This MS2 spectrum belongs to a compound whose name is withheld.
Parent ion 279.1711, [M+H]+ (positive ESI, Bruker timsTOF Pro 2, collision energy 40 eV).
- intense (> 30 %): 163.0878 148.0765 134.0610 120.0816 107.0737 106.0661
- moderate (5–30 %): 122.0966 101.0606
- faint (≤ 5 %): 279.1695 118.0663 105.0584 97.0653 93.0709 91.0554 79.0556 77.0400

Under [M+H]+, neutral M equals 279.1711 - 1.0073 = 278.1638 Da.
13 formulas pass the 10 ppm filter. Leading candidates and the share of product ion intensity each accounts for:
C15H22N2O3 +2.8 ppm, 100%
C13H19FN6 -6.1 ppm, 61%
C8H19FN8O2 +8.4 ppm, 57%
Only C15H22N2O3 explains m/z 163.0878, assigning it to C9H11N2O+; C13H19FN6 does not.
C15H22N2O3 was retained as the molecular formula: +2.8 ppm, RDBE 6, best fragment agreement.
The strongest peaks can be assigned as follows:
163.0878 C9H11N2O+, loss of C6H12O2
148.0765 C9H10NO+, loss of C6H13NO2
134.0610 C8H8NO+, loss of C7H15NO2
120.0816 C8H10N+, loss of C7H13NO3
107.0737 C7H9N+, loss of C8H14NO3
Proposed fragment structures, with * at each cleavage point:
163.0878 *NC(=O)c1cccc(N(C)C)c1
148.0765 *C(=O)c1cccc(N(C)C)c1
120.0816 *c1cccc(N(C)C)c1
Confirmed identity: 3-(dimethylamino)-N-[(4-hydroxyoxan-4-yl)methyl]benzamide, C15H22N2O3, C1(O)(CNC(=O)c2cccc(N(C)C)c2)CCOCC1
